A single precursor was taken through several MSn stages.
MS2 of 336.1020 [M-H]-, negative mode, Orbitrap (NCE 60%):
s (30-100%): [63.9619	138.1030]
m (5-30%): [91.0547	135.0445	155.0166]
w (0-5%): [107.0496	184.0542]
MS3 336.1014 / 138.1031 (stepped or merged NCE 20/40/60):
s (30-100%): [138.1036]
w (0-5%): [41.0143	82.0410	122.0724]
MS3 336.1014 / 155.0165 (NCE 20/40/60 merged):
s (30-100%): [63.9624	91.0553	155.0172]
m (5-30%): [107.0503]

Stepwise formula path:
C15H18N3O4S-, minus C8H6O4S gives C7H12N3-
C15H18N3O4S-, minus C8H11N3O2 gives C7H7O2S-
Elemental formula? C15H19N3O4S
SMILES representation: Cc1ccc(S(=O)(=O)Nc2cc(C(C)(C)C)[nH]n2)cc1C(=O)O
